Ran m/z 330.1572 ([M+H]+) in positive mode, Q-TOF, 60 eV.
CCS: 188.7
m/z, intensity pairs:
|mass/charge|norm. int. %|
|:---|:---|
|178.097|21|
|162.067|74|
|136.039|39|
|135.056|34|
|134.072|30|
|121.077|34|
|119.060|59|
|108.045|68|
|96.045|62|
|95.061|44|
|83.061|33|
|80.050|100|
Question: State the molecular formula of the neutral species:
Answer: C16H19N5O3
Question: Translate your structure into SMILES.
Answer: CN1C(=O)CC(NC(=O)c2cc(C3CC3)no2)C1c1ccnn1C
